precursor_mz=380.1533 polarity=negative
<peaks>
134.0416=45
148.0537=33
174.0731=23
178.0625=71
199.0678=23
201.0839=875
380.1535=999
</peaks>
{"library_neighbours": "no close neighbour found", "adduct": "[M-H]-", "candidate_formulas": "C20H20FN5O2 (+1.2 ppm), C10H27ClF2N7O2P (-3.8 ppm), C14H22F3N5O4 (-4.8 ppm), C15H26F2N3O4P (-6.1 ppm), C13H25F2N7S2 (+6.5 ppm); 81 CHNOPSFCl formulas within 10 ppm", "formula": "C20H20FN5O2", "smiles": "O=C(Nc1cc(C2CCCO2)n[nH]1)c1nn(-c2cccc(F)c2)c2c1CCC2", "name": "1-(3-fluorophenyl)-N-[3-(oxolan-2-yl)-1H-pyrazol-5-yl]-1H,4H,5H,6H-cyclopenta[c]pyrazole-3-carboxamide", "instrument": "Bruker timsTOF Pro 2", "collision_energy": "20/40/60 eV combined", "ccs": "203.5"}
